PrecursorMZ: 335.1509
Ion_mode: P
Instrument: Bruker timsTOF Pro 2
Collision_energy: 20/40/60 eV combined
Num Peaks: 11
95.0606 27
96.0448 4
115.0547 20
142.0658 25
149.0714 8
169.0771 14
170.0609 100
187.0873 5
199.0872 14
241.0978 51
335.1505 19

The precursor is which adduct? [M+H]+
Theoretical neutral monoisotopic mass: 334.1430
Parent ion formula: C19H19N4O2+
Give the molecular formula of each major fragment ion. 241.0978 C14H13N2O2+; 199.0872 C12H11N2O+; 187.0873 C11H11N2O+; 170.0609 C11H8NO+; 169.0771 C11H9N2+; 149.0714 C8H9N2O+; 142.0658 C10H8N+; 95.0606 C5H7N2+
Which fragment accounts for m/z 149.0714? C8H9N2O+
For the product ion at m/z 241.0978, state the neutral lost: C5H6N2
Candidate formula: C19H18N4O2
Unsaturation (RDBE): 13
Moieties: amide, benzene ring, pyridine
SMILES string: Cc1ccc2cccc(C(=O)NCCC(=O)Nc3ccncc3)c2n1
State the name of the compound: 3-[(2-methylquinolin-8-yl)formamido]-N-(pyridin-4-yl)propanamide
